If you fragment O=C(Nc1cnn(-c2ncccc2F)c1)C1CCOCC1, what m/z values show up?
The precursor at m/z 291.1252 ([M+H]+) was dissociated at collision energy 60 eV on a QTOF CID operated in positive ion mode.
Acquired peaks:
    (96.025 100)
    (125.052 69)
    (123.036 49)
    (132.056 28)
    (76.019 10)
    (105.045 5)
    (78.035 5)
    (152.062 5)
